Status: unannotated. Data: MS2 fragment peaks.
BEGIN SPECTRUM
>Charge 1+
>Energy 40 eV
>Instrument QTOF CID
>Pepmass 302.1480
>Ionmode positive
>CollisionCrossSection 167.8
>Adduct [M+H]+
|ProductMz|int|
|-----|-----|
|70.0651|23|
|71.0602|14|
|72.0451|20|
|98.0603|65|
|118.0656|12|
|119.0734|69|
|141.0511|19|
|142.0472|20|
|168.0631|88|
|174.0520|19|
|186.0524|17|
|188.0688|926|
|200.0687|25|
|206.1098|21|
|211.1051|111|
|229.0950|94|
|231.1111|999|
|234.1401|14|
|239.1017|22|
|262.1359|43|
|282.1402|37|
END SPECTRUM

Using [M+H]+, the arithmetic 302.1480 - 1.0073 gives 301.1407 Da for M.
Accurate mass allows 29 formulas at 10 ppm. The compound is C14H18F3N3O (+1.7 ppm, 6 rings plus double bonds).
Assigned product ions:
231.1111 C11H14F3N2+, loss of C3H5NO
229.0950 C11H12F3N2+, loss of C3H7NO
188.0688 C9H9F3N+, loss of C5H10N2O
119.0734 C8H9N+, loss of C6H10F3N2O
98.0603 C5H8NO+, loss of C9H11F3N2
Structural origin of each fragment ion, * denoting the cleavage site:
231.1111 *N1CCN(c2ccc(C(F)(F)F)cc2)CC1
229.0950 *N1CCN(c2ccc(C(F)(F)F)cc2)CC1
The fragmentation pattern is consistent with CC(N)C(=O)N1CCN(c2ccc(C(F)(F)F)cc2)CC1, formula C14H18F3N3O.
Closely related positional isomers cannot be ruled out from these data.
